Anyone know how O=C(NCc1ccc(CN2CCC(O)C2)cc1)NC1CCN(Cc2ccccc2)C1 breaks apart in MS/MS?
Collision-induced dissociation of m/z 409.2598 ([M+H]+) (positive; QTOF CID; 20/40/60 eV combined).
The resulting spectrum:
Product m/z	INTENSITY
91.055	100
105.071	6
113.071	3
119.074	8
120.081	3
160.113	22
172.113	4
177.139	83
190.123	12
203.118	12
322.192	7
409.260	87
